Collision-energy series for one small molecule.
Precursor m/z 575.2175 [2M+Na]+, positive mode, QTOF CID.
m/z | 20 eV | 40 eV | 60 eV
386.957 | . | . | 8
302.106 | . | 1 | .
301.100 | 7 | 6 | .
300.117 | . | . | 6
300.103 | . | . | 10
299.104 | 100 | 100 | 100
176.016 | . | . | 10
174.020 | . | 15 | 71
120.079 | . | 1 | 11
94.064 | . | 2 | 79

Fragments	299.104 C11H20N2NaO4S+, 174.020 C4H9NNaO3S+, 120.079 C6H11NNa+, 94.064 C4H9NNa+
Formula	C11H20N2O4S
Smiles	CC(C)N(CC(=O)O)S(=O)(=O)N1CC2CCC1C2
